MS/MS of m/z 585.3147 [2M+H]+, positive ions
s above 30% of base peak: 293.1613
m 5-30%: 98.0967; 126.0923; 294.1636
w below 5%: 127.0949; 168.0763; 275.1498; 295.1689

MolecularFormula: C14H20N4O3. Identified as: 2-methoxy-5-(3-methylpiperidine-3-amido)pyridine-3-carboxamide. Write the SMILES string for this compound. COc1ncc(NC(=O)C2(C)CCCNC2)cc1C(N)=O. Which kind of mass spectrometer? Bruker timsTOF Pro 2. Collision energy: 40 eV. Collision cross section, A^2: 243.3.
